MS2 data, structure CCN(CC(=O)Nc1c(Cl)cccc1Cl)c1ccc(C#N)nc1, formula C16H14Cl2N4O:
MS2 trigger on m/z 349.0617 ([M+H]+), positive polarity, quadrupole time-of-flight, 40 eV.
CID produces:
HIGH [30-100%] at m/z 132.057, 160.052, 160.088, 146.072.
MID [5-30%] at m/z 188.083 [C10H10N3O+], 133.067, 105.045 [C6H5N2+], 349.062 [C16H15Cl2N4O+], 173.988 [C7H6Cl2N+], 104.037 [C6H4N2+], 119.061 [C7H7N2+], 168.022 [C8H7ClNO+].
